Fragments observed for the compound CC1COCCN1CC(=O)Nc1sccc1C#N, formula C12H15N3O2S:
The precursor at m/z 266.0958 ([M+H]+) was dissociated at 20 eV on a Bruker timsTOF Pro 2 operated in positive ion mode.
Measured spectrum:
strong (>30%): 114.0917 [C6H12NO+] 266.0963 [C12H16N3O2S+]
medium (5-30%): 208.0542 [C9H10N3OS+]
Ion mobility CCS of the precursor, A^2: 158.3
